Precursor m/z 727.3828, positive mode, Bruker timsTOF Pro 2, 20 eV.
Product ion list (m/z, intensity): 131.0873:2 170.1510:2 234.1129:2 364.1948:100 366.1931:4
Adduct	[2M+H]+
Formula	C20H29NO3S
Smiles	CC1CCCCC1NC(=O)C(C)S(=O)(=O)Cc1ccccc1C1CC1
